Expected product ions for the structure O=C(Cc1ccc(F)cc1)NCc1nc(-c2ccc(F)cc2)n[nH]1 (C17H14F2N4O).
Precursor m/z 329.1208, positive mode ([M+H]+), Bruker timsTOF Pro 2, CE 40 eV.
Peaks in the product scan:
x=176.0625 y=100,
x=122.0404 y=43,
x=109.0450 y=35,
x=193.0890 y=8,
x=194.0737 y=3,
x=164.0627 y=3
